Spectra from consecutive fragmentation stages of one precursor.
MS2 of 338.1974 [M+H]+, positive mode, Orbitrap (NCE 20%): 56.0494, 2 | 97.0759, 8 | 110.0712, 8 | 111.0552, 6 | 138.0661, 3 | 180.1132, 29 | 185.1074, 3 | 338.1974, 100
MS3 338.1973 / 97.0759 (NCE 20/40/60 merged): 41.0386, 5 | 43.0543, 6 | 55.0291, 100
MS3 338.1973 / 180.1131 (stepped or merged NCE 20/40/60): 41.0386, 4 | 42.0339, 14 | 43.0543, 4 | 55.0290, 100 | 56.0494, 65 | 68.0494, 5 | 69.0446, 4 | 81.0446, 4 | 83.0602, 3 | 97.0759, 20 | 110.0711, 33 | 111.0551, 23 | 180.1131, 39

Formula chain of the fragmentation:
C19H24N5O+, minus C14H15N3O gives C5H9N2+
C19H24N5O+, minus C10H10N2 gives C9H14N3O+
Question: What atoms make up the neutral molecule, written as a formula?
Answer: C19H23N5O
Question: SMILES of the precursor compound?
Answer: CC(C)c1noc(CN2CC(n3c(C4CC4)nc4ccccc43)C2)n1
